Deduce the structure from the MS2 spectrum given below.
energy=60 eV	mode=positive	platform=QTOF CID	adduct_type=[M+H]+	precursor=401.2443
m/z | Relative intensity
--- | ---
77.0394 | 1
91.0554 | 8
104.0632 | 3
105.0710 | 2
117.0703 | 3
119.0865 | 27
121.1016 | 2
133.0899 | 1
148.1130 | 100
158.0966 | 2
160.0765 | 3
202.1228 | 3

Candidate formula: C23H32N2O4. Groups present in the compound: amide, lactam, benzene ring. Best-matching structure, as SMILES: Cc1cc(C)c(N2CC(C(=O)N3CCOCC4(CCOCC4)C3)CC2=O)c(C)c1.
